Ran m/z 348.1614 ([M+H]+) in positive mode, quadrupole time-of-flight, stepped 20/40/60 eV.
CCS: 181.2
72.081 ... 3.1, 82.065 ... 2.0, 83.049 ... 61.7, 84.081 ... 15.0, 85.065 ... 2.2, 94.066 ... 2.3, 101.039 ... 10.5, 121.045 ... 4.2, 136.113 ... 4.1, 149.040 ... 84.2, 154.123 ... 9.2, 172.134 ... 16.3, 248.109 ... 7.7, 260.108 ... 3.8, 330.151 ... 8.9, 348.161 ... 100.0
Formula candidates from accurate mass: C12H28ClFN3O3P (+0.1 ppm), C19H22FNO4 (+2.4 ppm), C17H22ClN5O (+8.2 ppm); 52 CHNOPSFCl formulas within 10 ppm. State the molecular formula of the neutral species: C19H22FNO4. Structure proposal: CC1(C)CN(C(=O)Cc2coc3cc(F)ccc23)CC2(CCOC2)O1.
